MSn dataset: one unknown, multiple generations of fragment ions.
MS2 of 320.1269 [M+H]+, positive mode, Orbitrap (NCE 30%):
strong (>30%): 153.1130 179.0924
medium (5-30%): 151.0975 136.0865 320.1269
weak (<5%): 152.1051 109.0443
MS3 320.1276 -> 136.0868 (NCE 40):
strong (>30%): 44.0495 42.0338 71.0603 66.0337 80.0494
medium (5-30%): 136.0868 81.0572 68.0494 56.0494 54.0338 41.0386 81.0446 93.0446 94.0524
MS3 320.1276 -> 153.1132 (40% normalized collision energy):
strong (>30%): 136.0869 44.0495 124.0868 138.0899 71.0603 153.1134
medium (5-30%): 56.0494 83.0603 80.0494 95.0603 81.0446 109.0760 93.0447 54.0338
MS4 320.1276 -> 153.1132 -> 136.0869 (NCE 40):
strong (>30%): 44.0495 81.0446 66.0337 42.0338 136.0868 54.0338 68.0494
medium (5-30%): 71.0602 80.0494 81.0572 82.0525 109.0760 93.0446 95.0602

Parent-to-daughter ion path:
C15H19ClN5O+ -(C8H9ClN2O)-> C7H10N3+
C15H19ClN5O+ -(C8H6ClNO)-> C7H13N4+ -(H3N)-> C7H10N3+
{"formula": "C15H18ClN5O", "smiles": "N(Cc1ccnc(N(C)C)n1)C(=O)Nc1ccc(C)c(Cl)c1"}
